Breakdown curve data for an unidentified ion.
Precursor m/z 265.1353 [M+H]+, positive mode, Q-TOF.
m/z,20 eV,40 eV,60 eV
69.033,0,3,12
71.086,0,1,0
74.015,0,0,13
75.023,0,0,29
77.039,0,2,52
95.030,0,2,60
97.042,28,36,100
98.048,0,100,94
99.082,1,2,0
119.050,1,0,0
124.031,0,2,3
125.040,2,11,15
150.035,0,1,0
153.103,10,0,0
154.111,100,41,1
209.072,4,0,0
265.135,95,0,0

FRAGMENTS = 154.111 C8H14N2O+, 125.040 C7H6FO+, 98.048 C4H6N2O+, 95.030 C6H4F+, 77.039 C6H5+, 75.023 C6H3+, 74.015 C6H2+
FORMULA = C14H17FN2O2
SMILES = CC(C)(C)Cc1nnc(COc2ccccc2F)o1
NAME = 2-(2,2-dimethylpropyl)-5-[(2-fluorophenoxy)methyl]-1,3,4-oxadiazole
